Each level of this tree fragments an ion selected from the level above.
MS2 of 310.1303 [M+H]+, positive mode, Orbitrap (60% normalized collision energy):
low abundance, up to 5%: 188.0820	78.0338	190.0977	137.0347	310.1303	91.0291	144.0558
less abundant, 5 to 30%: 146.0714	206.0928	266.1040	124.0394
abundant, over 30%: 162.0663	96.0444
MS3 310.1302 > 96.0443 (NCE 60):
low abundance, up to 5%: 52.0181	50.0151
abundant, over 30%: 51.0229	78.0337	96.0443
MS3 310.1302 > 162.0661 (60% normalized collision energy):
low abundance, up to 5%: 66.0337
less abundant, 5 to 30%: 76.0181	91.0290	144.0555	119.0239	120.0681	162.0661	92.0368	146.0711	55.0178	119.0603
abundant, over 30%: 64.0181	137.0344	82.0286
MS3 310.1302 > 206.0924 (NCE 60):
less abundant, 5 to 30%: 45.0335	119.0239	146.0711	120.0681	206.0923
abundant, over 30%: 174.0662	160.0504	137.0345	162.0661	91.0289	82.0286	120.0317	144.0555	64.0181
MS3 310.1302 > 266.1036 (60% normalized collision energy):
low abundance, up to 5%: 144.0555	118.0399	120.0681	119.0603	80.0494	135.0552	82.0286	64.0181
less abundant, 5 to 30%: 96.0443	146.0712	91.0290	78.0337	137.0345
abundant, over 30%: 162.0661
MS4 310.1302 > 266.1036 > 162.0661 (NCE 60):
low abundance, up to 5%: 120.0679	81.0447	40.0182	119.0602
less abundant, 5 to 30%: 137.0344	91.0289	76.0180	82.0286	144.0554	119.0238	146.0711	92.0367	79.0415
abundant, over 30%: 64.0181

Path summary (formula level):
C16H16N5O2+ -(C2H4O)-> C14H12N5O+
- Empirical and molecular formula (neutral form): C16H15N5O2
- Exam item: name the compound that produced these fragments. 4-{4-[5-(PYRIDIN-2-YL)-1,2,4-OXADIAZOL-3-YL]PYRIDIN-2-YL}MORPHOLINE
- Best-matching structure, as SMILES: c1ccc(-c2nc(-c3ccnc(N4CCOCC4)c3)no2)nc1
